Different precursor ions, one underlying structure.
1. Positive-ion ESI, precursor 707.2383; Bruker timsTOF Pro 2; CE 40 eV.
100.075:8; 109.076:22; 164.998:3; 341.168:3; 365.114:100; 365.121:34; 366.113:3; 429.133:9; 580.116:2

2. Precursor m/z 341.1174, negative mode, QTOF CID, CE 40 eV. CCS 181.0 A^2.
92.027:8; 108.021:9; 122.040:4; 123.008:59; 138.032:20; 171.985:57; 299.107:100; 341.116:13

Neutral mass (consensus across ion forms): 342.1245 from 707.2383 as [2M+Na]+, 342.1247 from 341.1174 as [M-H]-
Best-fit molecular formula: C15H22N2O5S
Annotated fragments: from the [2M+Na]+ precursor, 365.114 C15H22N2NaO5S+; 109.076 C6H9N2+; 100.075 C5H10NO+
2D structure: COc1ccc(OC)c(S(=O)(=O)NC2CCN(C(C)=O)CC2)c1
